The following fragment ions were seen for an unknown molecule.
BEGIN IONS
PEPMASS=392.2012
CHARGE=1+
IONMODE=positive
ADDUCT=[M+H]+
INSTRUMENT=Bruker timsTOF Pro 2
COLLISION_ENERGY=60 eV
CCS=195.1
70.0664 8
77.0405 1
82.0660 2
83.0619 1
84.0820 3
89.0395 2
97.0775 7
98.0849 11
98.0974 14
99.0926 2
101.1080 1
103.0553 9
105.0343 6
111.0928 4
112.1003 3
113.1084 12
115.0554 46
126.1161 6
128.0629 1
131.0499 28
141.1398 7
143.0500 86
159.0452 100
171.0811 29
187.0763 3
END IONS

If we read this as [M+H]+, the neutral should be 392.2012 - 1.0073 = 391.1939 Da.
Tolerance 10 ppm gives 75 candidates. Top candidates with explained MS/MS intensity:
C15H24F3N7O2 -1.1 ppm, 70%
C18H23F2N7O +1.8 ppm, 69%
C25H26FNO2 -2.1 ppm, 75%
C20H29N3O3S +2.5 ppm, 94%
C22H27F2NO3 -5.1 ppm, 75%
Flag: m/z 113.1084 has no C25H26FNO2-derived formula; C20H29N3O3S gives C6H13N2+.
Highest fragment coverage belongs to C20H29N3O3S, which deviates by +2.5 ppm and has RDBE 8.
Fragment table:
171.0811 C12H11O+, loss of C8H19N3O2S
143.0500 C10H7O+, loss of C10H23N3O2S
115.0554 C9H7+, loss of C11H23N3O3S
113.1084 C6H13N2+, loss of C14H17NO3S
98.0974 C6H12N+, loss of C14H18N2O3S
98.0849 C5H10N2+, loss of C15H20NO3S
70.0664 C4H8N+, loss of C16H22N2O3S
Give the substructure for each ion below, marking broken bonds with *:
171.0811 *c1ccc(OCC)c2ccccc12
143.0500 *Oc1ccc(*)c2ccccc12
113.1084 *CN1CCN(C)CC1
98.0849 *N1CCN(C)CC1
All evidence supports C20H29N3O3S with the connectivity CCOc1ccc(S(=O)(=O)NC(C)CN2CCN(C)CC2)c2ccccc12.
